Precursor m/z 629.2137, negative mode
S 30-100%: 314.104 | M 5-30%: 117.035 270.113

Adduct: [2M-H]-
Formula: C17H17NO5
Groups: carboxylic acid, amide, benzene ring, pyrrolidine, furan
Smiles: O=C(c1coc2ccccc12)N1CC2COCCC2(C(=O)O)C1
Instrument: Bruker timsTOF Pro 2
Collision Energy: stepped 20/40/60 eV
Ccs: 243.0
